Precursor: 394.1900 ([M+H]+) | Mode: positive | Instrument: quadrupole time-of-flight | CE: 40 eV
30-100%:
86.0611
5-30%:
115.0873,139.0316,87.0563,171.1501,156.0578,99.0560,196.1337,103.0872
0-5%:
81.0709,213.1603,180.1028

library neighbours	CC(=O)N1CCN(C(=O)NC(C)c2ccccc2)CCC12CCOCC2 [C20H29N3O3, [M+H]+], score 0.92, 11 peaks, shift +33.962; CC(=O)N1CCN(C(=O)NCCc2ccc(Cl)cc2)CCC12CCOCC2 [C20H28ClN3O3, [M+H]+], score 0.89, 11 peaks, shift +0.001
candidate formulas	C12H28N9O2PS (+0.7 ppm), C20H28ClN3O3 (+2.0 ppm), C16H26F3N5OS (+4.3 ppm); 80 CHNOPSFCl formulas within 10 ppm
formula	C20H28ClN3O3
precursor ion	C20H29ClN3O3+
fragments	139.0316 C8H8Cl+, 115.0873 C5H11N2O+, 86.0611 C4H8NO+
smiles	C1COCCC12CCN(C(=O)NCCc1cccc(Cl)c1)CCN2C(C)=O
